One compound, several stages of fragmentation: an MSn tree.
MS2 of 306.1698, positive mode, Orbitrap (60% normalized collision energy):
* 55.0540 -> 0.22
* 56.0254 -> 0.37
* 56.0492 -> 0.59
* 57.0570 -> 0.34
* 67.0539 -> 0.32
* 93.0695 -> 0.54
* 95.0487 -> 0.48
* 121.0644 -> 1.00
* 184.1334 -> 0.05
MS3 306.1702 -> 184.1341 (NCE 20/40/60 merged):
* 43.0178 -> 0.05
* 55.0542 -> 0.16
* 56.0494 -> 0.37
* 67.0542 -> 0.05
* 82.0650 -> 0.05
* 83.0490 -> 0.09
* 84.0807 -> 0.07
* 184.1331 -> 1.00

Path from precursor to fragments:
C17H24NO4+ -(C7H6O2)-> C10H18NO2+
{"adduct": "[M+H]+", "formula": "C17H23NO4", "smiles": "CC(Oc1ccccc1)C(=O)N1CC(OCC2CCOC2)C1"}
